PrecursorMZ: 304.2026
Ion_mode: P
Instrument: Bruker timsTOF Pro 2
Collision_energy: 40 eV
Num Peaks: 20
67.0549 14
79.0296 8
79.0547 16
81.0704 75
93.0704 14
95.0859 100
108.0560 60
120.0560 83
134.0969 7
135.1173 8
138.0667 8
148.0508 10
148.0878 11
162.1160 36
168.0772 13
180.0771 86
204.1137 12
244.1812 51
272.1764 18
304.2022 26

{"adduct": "[M+H]+", "formula": "C17H25N3O2", "smiles": "COC(=O)c1cc(C)nc(N2CCCCC2C2CCCC2)n1"}
